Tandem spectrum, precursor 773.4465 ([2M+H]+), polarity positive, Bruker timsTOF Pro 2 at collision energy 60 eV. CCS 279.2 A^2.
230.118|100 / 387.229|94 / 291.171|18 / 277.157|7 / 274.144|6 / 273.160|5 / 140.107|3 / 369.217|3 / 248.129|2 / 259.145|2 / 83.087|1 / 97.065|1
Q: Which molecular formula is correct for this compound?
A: C22H30N2O4
Q: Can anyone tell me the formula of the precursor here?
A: C44H61N4O8+
Q: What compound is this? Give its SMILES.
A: O=C(Nc1cccc(C(=O)N2CCOC3(CCOCC3)C2)c1)C1CCCCC1
